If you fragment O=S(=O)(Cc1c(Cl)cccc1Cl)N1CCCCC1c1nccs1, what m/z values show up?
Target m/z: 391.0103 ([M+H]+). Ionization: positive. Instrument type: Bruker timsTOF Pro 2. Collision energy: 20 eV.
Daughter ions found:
large, 30-100%: [158.9769, 215.0317, 242.0504, 243.9756, 391.0109]
medium, 5-30%: [112.0220, 167.0646, 197.0212, 281.0614]
small, 0-5%: [84.0809, 123.0922, 306.0127, 327.0494]
